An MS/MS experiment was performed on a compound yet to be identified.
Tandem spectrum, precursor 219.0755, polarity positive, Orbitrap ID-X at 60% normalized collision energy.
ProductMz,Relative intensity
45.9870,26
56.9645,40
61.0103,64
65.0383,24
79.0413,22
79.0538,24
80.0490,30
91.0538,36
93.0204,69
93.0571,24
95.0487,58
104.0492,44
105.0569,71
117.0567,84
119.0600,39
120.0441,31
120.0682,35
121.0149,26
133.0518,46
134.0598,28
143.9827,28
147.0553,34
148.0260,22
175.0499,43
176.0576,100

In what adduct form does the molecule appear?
[M+H-H2O]+
What's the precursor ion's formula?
C11H11N2O3+
Give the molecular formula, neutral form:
C11H12N2O4
Can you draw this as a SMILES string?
c1(N2CCNC2=O)cc(C(=O)O)ccc1OC
Proper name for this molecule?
4-methoxy-3-(2-oxoimidazolidin-1-yl)benzoic acid
